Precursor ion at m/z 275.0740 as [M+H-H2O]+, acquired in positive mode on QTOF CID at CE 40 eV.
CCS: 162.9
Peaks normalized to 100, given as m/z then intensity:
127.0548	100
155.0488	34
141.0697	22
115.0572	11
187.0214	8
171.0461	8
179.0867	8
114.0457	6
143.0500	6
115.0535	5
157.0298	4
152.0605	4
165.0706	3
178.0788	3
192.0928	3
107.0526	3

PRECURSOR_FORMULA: C15H15O3S+. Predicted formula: C15H16O4S. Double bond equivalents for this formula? 8. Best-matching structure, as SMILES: CCCC(C(=O)O)S(=O)(=O)c1ccc2ccccc2c1.
